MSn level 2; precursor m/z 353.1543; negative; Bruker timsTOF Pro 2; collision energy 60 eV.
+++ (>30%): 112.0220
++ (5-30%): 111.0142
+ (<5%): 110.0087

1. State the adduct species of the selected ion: [M+HCOO]-
2. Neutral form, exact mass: 308.1558
3. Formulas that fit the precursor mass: C16H24N2O2S (+0.8 ppm), C14H26FO4P (+2.7 ppm), C12H24N2O7 (-7.3 ppm), C13H26Cl2N4 (+8.6 ppm); 27 CHNOPSFCl formulas within 10 ppm
4. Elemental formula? C16H24N2O2S
5. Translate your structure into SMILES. CCOC1CC(NC(=O)Nc2cscc2C)C12CCCC2
